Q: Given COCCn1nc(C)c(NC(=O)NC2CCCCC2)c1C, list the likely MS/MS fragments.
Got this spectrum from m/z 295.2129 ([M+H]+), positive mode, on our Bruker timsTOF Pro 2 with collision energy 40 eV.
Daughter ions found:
164.082 ... 100 [C8H10N3O+]
196.109 ... 94 [C9H14N3O2+]
138.067 ... 9 [C6H8N3O+]
95.061 ... 7 [C5H7N2+]
123.056 ... 7 [C6H7N2O+]
121.077 ... 6 [C7H9N2+]
147.056 ... 4 [C8H7N2O+]
168.114 ... 3 [C8H14N3O+]
